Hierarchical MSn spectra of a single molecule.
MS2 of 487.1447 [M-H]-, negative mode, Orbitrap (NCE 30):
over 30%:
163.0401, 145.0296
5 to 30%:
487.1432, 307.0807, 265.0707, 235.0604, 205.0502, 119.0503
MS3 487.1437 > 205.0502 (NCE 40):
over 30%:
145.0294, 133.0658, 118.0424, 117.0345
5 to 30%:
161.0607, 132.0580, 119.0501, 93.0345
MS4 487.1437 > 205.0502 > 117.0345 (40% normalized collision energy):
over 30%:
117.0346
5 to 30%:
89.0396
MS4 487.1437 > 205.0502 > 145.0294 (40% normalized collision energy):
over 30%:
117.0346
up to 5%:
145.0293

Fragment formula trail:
C21H27O13- -(C10H18O9)-> C11H9O4- -(C3H4O3)-> C8H5O-
C21H27O13- -(C10H18O9)-> C11H9O4- -(C2H4O2)-> C9H5O2-
Q: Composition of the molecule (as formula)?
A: C21H28O13
Q: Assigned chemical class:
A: Phenylpropanoids and polyketides > Cinnamic acids and derivatives > Hydroxycinnamic acids and derivatives
Q: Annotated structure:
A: C1(CO)OC(CO)(OC2OC(COC(=O)C=Cc3ccc(O)cc3)C(O)C(O)C2O)C(O)C1O
